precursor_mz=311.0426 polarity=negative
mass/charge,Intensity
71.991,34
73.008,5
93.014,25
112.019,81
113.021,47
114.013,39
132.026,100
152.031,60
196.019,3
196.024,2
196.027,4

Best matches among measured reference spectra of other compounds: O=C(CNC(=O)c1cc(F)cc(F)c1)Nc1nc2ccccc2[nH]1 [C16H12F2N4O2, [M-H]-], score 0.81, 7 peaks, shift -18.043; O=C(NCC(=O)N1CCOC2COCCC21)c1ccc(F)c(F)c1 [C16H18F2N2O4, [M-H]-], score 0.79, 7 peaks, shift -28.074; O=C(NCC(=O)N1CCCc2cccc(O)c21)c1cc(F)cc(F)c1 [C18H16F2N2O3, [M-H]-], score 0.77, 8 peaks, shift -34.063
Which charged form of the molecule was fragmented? [M-H]-
Possible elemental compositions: C14H8N4O5 (+1.3 ppm), C12H10F2N4O2S (+2.0 ppm), C8H15F3O7S (+2.6 ppm), C6H15ClF2N4O4S (+9.0 ppm), C14H13FO5S (+9.9 ppm); 80 CHNOPSFCl formulas within 10 ppm
Elemental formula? C12H10F2N4O2S
Major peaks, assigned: 152.031 C8H4F2N-, 132.026 C8H3FN-, 114.013 C3H4N3S-, 113.021 C6H3F2-, 93.014 C6H2F-, 73.008 C6H-
Notes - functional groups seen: amide, benzene ring, aryl fluoride
Annotation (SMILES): c1(NC(=O)CNC(=O)c2cc(F)cc(F)c2)nc(C)ns1
What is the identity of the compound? 2-[(3,5-difluorophenyl)formamido]-N-(3-methyl-1,2,4-thiadiazol-5-yl)acetamide
Instrument: Bruker timsTOF Pro 2
Collision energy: 60 eV
Collision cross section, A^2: 168.5
